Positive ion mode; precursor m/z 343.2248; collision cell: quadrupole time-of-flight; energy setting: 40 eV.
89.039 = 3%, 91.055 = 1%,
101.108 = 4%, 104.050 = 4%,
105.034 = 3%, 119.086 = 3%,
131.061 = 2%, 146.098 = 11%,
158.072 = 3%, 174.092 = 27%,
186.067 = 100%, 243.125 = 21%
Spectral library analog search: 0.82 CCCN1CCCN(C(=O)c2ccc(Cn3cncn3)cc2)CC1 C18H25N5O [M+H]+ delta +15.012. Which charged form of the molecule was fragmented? [M+H]+. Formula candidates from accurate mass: C15H27FN6O2 (-1.3 ppm), C18H26N6O (+2.1 ppm), C14H31FN2O6 (+2.7 ppm), C18H34N2S2 (+3.5 ppm); 26 CHNOPSFCl formulas within 10 ppm. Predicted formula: C18H26N6O. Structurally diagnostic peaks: 105.034 = benzoyl. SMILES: CC(CNC(=O)c1ccc(Cn2cncn2)cc1)N1CCN(C)CC1.
